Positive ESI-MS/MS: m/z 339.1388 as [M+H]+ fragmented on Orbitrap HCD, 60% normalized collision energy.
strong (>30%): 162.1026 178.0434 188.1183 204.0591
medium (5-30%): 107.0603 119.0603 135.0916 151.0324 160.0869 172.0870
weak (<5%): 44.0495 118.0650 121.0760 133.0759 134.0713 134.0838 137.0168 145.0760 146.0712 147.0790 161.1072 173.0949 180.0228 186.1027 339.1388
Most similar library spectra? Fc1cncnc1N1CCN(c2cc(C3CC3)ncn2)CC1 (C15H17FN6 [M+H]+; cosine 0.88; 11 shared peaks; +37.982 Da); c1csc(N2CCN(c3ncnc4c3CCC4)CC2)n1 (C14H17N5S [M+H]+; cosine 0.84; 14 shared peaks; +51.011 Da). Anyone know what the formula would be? C17H18N6S. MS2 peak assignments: 204.0591 C10H10N3S+, 188.1183 C11H14N3+, 178.0434 C8H8N3S+, 172.0870 C10H10N3+, 162.1026 C9H12N3+, 160.0869 C9H10N3+, 119.0603 C7H7N2+, 107.0603 C6H7N2+. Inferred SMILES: c1cc2sc(N3CCN(c4ncnc5c4CCC5)CC3)nc2cn1.
